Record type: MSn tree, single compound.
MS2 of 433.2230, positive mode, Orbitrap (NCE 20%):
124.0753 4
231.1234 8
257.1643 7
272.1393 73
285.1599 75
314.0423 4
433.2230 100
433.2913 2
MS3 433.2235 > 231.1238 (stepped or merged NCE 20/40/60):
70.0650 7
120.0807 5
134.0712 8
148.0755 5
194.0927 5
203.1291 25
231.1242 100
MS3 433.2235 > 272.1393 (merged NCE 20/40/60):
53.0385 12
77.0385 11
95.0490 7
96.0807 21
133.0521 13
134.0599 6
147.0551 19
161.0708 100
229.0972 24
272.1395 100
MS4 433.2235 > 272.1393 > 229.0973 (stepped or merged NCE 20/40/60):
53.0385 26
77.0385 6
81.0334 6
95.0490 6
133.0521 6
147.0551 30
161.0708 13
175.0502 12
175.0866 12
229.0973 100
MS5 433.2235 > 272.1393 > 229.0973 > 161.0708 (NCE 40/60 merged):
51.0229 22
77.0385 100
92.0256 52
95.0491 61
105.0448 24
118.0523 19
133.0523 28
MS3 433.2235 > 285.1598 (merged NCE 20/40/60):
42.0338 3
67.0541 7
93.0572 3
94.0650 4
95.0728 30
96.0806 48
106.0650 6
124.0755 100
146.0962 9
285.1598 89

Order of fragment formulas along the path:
C25H29N4O3+ -(C10H11NO)-> C15H18N3O2+ -(C2H5N)-> C13H13N2O2+ -(C4H4O)-> C9H9N2O+
Question: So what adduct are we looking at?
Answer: [M+H]+
Question: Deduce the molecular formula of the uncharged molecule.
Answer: C25H28N4O3
Question: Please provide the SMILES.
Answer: COc1ccc(-c2noc(C3CCN(CC(=O)Nc4ccc5c(c4)CCC5)CC3)n2)cc1
